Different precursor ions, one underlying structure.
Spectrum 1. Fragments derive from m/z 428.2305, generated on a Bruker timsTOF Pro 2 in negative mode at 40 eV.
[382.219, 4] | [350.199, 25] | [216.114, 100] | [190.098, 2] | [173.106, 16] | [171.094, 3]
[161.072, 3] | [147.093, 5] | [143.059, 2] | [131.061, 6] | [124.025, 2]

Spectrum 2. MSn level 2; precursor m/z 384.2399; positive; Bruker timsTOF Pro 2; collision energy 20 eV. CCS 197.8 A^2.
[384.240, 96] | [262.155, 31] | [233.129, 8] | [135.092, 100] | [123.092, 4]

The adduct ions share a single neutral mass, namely 383.2323 from 428.2305 as [M+HCOO]-; 383.2326 from 384.2399 as [M+H]+.
Q: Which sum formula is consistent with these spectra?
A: C21H29N5O2
Q: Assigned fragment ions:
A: from the [M+H]+ precursor, 262.155 C14H20N3O2+; 233.129 C13H17N2O2+; 135.092 C8H11N2+; 123.092 C7H11N2+
Q: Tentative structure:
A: COCCn1nccc1C12CCC(C1)C2C(=O)NCc1cnn2c1CCCC2
